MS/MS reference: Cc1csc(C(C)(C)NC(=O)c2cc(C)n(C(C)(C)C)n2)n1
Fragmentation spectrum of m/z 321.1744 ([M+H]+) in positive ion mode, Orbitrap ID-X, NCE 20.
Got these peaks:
m/z (Th) | RelativeIntensity
126.0661 | 18
140.0528 | 100
182.1288 | 17
321.1744 | 8
